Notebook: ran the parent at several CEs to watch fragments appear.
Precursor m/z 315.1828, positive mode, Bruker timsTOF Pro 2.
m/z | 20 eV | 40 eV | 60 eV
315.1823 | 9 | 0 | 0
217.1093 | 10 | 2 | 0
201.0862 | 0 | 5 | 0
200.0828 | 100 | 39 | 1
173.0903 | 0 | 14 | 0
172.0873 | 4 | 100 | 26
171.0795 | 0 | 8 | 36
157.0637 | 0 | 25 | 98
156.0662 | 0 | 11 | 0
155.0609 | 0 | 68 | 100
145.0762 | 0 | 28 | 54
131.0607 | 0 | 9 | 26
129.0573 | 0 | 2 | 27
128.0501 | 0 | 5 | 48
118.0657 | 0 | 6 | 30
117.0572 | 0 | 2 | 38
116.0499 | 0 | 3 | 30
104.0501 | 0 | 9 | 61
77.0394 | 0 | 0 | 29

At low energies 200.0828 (C11H10N3O+) dominates the spectrum; 155.0609 (C10H7N2+) does so at high energies.
Which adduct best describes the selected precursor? [M+H]+. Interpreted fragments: 217.1093 C11H13N4O+, 200.0828 C11H10N3O+, 172.0873 C10H10N3+, 171.0795 C12H11O+, 157.0637 C11H9O+, 155.0609 C10H7N2+, 145.0762 C9H9N2+, 131.0607 C8H7N2+. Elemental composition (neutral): C17H22N4O2. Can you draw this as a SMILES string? CC1CC(NC(=O)c2cccc(Nc3cnn(C)c3)c2)CCO1. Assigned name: 3-[(1-methyl-1H-pyrazol-4-yl)amino]-N-(2-methyloxan-4-yl)benzamide.
